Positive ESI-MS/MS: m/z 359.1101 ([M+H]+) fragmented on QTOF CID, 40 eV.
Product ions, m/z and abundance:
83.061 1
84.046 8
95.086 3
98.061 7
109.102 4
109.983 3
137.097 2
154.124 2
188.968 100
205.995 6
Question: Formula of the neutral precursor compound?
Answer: C15H22N2O4S2
Question: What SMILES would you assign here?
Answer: CC(C)(C)C1NC(=O)CCC1NC(=O)c1cc(S(C)(=O)=O)cs1
